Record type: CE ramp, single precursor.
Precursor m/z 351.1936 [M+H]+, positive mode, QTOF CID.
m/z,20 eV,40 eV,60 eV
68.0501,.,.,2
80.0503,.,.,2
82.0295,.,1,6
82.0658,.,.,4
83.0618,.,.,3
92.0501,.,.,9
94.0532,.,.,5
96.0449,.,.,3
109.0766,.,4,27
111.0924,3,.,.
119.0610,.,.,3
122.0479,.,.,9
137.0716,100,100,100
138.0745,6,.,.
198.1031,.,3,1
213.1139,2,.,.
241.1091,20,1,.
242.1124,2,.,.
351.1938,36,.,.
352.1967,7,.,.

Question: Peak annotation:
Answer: 241.1091 C13H13N4O+, 137.0716 C7H9N2O+, 109.0766 C6H9N2+
Question: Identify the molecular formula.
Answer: C19H22N6O
Question: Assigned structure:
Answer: CCc1nn(C)cc1C(=O)N1CCCC1c1nc(-c2ccccc2)n[nH]1
Question: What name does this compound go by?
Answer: 5-[1-(3-ethyl-1-methyl-1H-pyrazole-4-carbonyl)pyrrolidin-2-yl]-3-phenyl-1H-1,2,4-triazole
